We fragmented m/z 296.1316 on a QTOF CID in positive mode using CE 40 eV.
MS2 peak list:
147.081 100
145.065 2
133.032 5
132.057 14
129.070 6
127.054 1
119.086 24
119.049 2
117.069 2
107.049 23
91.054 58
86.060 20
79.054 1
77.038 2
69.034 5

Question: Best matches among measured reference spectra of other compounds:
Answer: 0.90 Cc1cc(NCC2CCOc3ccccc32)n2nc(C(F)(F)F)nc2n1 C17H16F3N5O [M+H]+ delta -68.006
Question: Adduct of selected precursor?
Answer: [M+H]+
Question: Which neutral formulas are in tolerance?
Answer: C15H21NO3S (+0.4 ppm), C12H22FNO4S (-3.5 ppm), C12H19F2NO5 (+4.0 ppm), C11H17N7OS (+9.5 ppm); 23 CHNOPSFCl formulas within 10 ppm
Question: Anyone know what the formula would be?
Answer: C15H21NO3S
Question: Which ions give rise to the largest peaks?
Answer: 147.081 C10H11O+, 119.086 C9H11+, 91.054 C7H7+
Question: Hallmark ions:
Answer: 91.054 = benzyl/tropylium
Question: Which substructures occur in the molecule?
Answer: amide; benzene ring
Question: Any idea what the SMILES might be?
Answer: C(C)(CS(C)=O)C(=O)NC1CCCOc2ccccc21
